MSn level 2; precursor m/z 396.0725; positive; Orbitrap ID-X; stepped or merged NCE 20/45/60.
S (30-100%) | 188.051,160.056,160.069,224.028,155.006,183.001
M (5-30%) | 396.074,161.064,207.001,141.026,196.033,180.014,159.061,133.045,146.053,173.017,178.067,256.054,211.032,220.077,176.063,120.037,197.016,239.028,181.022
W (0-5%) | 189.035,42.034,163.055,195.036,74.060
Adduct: [M+H]+
Formula: C18H13ClF3N3O2
Class: Pyrimidines and pyrimidine derivatives
Smiles: O(C)C(=O)C1=C(C)NC(c2ncc(F)cc2F)=NC1c1ccc(F)cc1Cl
Name: Bay 41-4109 racemate
